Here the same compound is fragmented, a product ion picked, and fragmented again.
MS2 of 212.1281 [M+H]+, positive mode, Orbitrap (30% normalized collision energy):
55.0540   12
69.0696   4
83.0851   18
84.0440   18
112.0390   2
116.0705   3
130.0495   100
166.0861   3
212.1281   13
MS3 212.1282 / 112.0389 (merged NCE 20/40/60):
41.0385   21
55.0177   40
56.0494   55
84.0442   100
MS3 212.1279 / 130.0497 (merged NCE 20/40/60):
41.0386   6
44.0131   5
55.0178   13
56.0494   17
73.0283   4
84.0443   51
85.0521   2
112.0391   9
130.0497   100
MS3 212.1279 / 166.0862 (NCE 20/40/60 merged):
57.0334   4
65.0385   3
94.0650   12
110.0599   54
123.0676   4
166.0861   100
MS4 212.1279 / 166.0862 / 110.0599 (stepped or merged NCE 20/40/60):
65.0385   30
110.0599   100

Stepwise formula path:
C11H18NO3+, minus C6H12O gives C5H6NO2+
C11H18NO3+, minus C6H10 gives C5H8NO3+
C11H18NO3+, minus C2H6O gives C9H12NO2+, minus C3H4O gives C6H8NO+
FORMULA: C11H17NO3
SMILES: O=C(O)C1CC(=O)N(C2CCCCC2)C1
